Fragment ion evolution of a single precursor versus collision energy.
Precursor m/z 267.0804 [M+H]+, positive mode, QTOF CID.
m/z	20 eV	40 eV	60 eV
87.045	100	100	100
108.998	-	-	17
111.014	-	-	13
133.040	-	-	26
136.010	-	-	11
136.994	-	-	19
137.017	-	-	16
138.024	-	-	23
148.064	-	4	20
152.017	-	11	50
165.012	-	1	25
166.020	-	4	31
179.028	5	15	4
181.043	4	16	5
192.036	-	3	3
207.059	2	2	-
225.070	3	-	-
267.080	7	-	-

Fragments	181.043 C8H9N2OS+, 179.028 C8H7N2OS+, 166.020 C7H6N2OS+, 165.012 C7H5N2OS+, 148.064 C8H8N2O+, 138.024 C6H6N2S+, 137.017 C6H5N2S+, 136.010 C6H4N2S+
Formula	C12H14N2O3S
Smiles	COc1ccc2nc(SCCOC(C)=O)[nH]c2c1
